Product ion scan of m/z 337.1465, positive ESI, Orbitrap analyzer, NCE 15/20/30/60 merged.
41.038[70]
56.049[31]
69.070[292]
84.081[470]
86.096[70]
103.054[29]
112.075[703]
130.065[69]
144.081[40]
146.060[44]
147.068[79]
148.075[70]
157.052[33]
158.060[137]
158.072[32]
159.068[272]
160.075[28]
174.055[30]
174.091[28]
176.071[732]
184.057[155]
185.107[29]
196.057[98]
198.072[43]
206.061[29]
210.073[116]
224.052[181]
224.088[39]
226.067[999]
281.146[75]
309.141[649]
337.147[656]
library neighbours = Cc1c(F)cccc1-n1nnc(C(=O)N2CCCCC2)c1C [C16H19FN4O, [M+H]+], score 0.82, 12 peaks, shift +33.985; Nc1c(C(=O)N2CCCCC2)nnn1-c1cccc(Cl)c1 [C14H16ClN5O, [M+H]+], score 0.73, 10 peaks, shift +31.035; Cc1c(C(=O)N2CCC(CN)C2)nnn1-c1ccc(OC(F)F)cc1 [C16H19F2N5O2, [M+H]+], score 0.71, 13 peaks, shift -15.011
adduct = [M+H]+
formula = C16H18F2N4O2
diagnostic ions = 84.081 = tetrahydropyridinium (piperidine type)
rdbe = 9
name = [1-[4-(difluoromethoxy)phenyl]-5-methyltriazol-4-yl]-piperidin-1-ylmethanone
smiles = Cc1c(C(=O)N2CCCCC2)nnn1-c1ccc(OC(F)F)cc1
